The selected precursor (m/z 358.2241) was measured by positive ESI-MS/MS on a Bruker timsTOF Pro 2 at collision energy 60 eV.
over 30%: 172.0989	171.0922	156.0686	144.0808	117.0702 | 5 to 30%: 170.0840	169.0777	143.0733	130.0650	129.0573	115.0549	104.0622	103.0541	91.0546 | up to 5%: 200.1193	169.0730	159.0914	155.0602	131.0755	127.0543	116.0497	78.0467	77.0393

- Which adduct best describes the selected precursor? [M+H]+
- Which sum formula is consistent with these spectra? C19H27N5O2
- Proposed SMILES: c1(C)cc(-n2ccnc2)ccc1CN1CCOC(CN(C)CC(N)=O)C1
